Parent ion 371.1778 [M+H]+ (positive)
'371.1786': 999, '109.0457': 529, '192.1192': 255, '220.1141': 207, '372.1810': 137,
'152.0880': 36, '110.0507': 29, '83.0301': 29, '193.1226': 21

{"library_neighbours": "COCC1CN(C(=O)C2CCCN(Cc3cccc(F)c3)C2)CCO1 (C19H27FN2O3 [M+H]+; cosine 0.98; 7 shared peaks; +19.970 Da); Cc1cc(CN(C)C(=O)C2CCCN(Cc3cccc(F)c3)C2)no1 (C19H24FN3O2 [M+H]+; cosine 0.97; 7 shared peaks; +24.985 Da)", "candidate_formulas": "C21H23FN2O3 (+3.4 ppm), C19H25F3N2S (+4.0 ppm), C29H22 (-4.4 ppm), C8H23ClF4N10 (-7.2 ppm), C14H20F2N8O2 (+7.6 ppm); 73 CHNOPSFCl formulas within 10 ppm", "formula": "C21H23FN2O3", "fragments": "220.1141 C13H15FNO+, 192.1192 C12H15FN+, 109.0457 C7H6F+", "smiles": "O=C(NC(C(=O)O)c1ccccc1)C1CCCN(Cc2cccc(F)c2)C1", "instrument": "Bruker timsTOF Pro 2", "collision_energy": "20/40/60 eV combined", "ccs": "191.0"}
